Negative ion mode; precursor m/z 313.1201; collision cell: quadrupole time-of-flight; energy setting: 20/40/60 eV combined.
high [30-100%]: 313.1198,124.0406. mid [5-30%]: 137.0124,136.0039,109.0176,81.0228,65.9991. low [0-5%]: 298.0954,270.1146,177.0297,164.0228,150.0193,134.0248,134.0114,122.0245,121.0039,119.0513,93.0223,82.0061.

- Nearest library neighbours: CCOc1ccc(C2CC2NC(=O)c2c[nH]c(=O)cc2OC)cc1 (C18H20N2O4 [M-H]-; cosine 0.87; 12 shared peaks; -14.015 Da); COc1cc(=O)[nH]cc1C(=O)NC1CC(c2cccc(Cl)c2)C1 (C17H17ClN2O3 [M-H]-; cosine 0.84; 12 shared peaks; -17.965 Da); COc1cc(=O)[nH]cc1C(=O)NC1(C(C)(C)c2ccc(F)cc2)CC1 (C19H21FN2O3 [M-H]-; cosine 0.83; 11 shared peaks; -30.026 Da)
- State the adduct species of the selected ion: [M-H]-
- Proposed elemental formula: C17H18N2O4
- Resolved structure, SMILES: c1c(OC)cccc1C1CC1NC(=O)c1c[nH]c(=O)cc1OC
